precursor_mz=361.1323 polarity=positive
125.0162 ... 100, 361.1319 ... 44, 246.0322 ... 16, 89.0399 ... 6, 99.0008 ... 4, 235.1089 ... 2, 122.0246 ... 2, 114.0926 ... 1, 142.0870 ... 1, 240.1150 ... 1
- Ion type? [M+H]+
- Which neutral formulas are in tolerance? C19H21ClN2O3 (+2.6 ppm), C14H18F6N2O2 (-6.2 ppm), C15H22F5O2P (-7.6 ppm), C16H22ClF5O (-8.1 ppm); 100 CHNOPSFCl formulas within 10 ppm
- Composition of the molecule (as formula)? C19H21ClN2O3
- Major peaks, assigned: 246.0322 C13H9ClNO2+; 125.0162 C7H6Cl+; 89.0399 C7H5+
- Class-specific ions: 125.0162 = chlorobenzyl
- Compound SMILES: CN(CC1CCCO1)C(=O)c1ccc(=O)n(Cc2ccccc2Cl)c1
- State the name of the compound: 1-[(2-chlorophenyl)methyl]-N-methyl-6-oxo-N-[(oxolan-2-yl)methyl]-1,6-dihydropyridine-3-carboxamide
- Which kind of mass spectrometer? Bruker timsTOF Pro 2
- Collision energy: stepped 20/40/60 eV
- CCS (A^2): 183.3
